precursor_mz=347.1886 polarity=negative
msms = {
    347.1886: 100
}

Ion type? [M-H]-. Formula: C21H24N4O. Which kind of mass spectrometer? Orbitrap ID-X. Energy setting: NCE 20.
